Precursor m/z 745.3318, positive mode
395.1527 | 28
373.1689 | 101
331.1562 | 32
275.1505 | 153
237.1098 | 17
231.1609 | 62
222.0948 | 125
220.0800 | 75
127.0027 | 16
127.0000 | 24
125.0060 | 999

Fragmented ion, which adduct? [2M+H]+. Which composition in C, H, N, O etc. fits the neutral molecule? C19H24N4O2S. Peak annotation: 275.1505 C14H19N4O2+; 222.0948 C12H16NOS+; 125.0060 C6H5OS+. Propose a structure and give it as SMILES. CC(=O)N(Cc1cncnc1)C1CCCN(C(=O)c2sccc2C)CC1. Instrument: Bruker timsTOF Pro 2. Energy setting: 60 eV. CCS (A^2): 264.9.
